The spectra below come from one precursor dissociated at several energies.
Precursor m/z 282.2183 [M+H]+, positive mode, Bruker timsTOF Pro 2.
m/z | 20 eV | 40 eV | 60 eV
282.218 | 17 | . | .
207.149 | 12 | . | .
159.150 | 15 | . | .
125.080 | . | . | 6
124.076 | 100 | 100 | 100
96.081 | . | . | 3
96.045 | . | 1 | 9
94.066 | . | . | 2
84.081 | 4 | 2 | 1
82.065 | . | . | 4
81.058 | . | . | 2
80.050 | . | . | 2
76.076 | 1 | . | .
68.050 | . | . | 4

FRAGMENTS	207.149 C12H19N2O+; 159.150 C8H19N2O+; 124.076 C7H10NO+
FORMULA	C15H27N3O2
SMILES	CCc1nc(C)c(CN2CCC(N(C)CCO)CC2)o1
